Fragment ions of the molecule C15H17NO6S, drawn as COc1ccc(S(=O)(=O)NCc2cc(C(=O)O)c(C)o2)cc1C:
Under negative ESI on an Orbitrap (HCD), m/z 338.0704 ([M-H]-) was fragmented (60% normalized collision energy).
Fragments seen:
    m/z (Th)    rel. int.
     121.053          100
     185.015           41
      81.021           41
      93.034           28
     200.038           19
      63.962           19
     214.087           14
     200.071            9
     122.037            9
     108.045            6
     106.042            5
     107.050            5
     186.022            4
     170.004            3
     185.047            3
     158.060            2
